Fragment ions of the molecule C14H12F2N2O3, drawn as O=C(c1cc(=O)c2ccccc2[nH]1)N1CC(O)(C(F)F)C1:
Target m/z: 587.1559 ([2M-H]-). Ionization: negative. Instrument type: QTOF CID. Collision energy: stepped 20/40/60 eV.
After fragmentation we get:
strong (>30%): 293.075 [C14H11F2N2O3-]
medium (5-30%): 182.062 196.041 204.046
